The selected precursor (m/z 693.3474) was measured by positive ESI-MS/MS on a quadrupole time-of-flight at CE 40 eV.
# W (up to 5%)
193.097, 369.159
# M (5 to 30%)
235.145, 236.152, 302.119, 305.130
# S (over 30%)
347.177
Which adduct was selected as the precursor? [2M+H]+
Give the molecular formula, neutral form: C19H23FN2O3
Identify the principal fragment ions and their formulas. 305.130 C16H18FN2O3+, 302.119 C17H17FNO3+, 235.145 C13H19N2O2+
2D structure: CC1CN(C(=O)c2ccc(COc3ccccc3F)o2)CC1N(C)C
